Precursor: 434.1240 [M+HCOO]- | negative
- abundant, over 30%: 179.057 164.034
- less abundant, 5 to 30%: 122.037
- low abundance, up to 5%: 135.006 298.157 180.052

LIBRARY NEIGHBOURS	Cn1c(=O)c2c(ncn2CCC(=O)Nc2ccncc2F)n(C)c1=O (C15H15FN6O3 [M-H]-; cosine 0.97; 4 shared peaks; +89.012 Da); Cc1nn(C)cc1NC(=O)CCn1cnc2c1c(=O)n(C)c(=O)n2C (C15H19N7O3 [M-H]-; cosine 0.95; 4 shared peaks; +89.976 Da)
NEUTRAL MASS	389.1255
FORMULA	C18H20ClN5O3
PRECURSOR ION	C19H21ClN5O5-
GROUPS	amide; benzene ring; imidazole; pyrimidine; aryl chloride
SMILES	Cn1c(=O)c2c(ncn2CCCC(=O)NCc2cccc(Cl)c2)n(C)c1=O
INSTRUMENT	Bruker timsTOF Pro 2
COLLISION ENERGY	60 eV
CCS	204.3
